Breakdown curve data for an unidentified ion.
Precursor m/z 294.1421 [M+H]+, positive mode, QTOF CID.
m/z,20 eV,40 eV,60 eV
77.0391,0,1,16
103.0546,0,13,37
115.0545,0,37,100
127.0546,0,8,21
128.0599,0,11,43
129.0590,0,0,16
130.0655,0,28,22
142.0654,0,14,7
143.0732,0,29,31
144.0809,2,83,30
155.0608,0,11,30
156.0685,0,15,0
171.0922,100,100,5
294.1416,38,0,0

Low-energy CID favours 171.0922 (C11H11N2+), whereas high-energy CID favours 115.0545 (C9H7+).
Question: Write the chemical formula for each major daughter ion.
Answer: 171.0922 C11H11N2+; 156.0685 C10H8N2+; 155.0608 C10H7N2+; 144.0809 C10H10N+; 143.0732 C10H9N+; 142.0654 C10H8N+; 130.0655 C9H8N+; 115.0545 C9H7+
Question: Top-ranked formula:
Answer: C15H17F2N3O
Question: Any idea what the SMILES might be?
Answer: Cn1nccc1-c1ccccc1CN1CC(O)(C(F)F)C1
